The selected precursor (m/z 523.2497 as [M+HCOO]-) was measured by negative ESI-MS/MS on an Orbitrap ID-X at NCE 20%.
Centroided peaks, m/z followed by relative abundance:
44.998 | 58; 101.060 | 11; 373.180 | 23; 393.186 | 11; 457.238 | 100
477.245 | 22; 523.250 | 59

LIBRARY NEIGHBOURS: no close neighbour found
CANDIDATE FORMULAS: C22H36F6O4 (-0.6 ppm), C27H36F2O5 (-3.3 ppm), C23H32F6N4 (-3.4 ppm), C28H34F4O2 (+4.2 ppm), C28H43ClS2 (+4.2 ppm); 87 CHNOPSFCl formulas within 5 ppm
FORMULA: C27H36F2O5
PRECURSOR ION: C28H37F2O7-
FRAGMENTS: 477.245 C27H35F2O5-; 457.238 C27H34FO5-; 101.060 C5H9O2-; 44.998 CHO2-
NAME: diflucortolone valerate
SMILES: CCCCC(=O)OCC(=O)C1C(C)CC2C3CC(F)C4=CC(=O)C=CC4(C)C3(F)C(O)CC21C
